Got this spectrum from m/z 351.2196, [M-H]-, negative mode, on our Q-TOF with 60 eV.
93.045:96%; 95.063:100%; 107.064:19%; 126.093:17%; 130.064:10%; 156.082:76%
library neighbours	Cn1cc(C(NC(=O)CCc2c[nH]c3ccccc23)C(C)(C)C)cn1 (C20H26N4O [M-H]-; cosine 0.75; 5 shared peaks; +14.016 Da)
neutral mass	352.2263
candidate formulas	C21H28N4O (+1.6 ppm), C18H29FN4O2 (-1.6 ppm), C11H29FN10S (-3.6 ppm), C16H28F4N4 (+5.3 ppm), C21H33FOS (+9.3 ppm); 27 CHNOPSFCl formulas within 10 ppm
formula	C21H28N4O
smiles	Cc1cccc2c(CCC(=O)NCC(c3ccnn3C)C(C)C)c[nH]c12
